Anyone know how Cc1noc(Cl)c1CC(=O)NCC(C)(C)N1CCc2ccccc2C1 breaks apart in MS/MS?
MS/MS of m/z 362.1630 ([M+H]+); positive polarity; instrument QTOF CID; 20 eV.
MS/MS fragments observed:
strong (>30%): 134.0969 229.0746 362.1635
medium (5-30%): 72.0808
weak (<5%): 188.1440
Ion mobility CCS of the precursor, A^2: 184.2
